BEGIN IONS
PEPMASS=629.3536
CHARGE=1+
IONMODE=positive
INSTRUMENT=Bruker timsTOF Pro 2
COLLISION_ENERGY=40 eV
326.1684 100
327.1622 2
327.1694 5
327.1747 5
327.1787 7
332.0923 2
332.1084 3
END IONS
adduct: [2M+Na]+
formula: C14H21N7O
fragments: 326.1684 C14H21N7NaO+
rdbe: 8
smiles: CC(C)c1noc(C23CCCC2CN(c2nnnn2C)C3)n1
